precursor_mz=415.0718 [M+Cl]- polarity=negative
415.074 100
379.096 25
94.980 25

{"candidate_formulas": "C19H21ClO6 (-0.7 ppm), C10H14F6N6O3 (-2.0 ppm), C12H18ClFN6O5 (+3.4 ppm); 79 CHNOPSFCl formulas within 5 ppm", "formula": "C19H21ClO6", "fragments": "379.096 C19H20ClO6-", "neutral_losses": "ClH (hydrogen chloride) to 379.096", "smiles": "OCC1OC(c2ccc(Cl)c(Cc3ccc(O)cc3)c2)C(O)C(O)C1O", "instrument": "Orbitrap ID-X", "collision_energy": "merged NCE 20/30/60"}
